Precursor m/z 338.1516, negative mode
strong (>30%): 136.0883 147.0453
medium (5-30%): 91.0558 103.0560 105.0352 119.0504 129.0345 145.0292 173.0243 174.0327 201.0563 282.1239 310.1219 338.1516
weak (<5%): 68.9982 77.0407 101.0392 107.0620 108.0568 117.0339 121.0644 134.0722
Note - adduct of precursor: [M-H]-. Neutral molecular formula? C19H21N3O3. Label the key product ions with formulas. 147.0453 C9H7O2-; 145.0292 C9H5O2-; 136.0883 C7H10N3-; 119.0504 C8H7O-; 105.0352 C7H5O-. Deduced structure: c12c(nn(C)c1NC(=O)C1CC1c1ccc3c(c1)OCCO3)CCC2. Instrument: Bruker timsTOF Pro 2. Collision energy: 40 eV. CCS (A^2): 195.7.
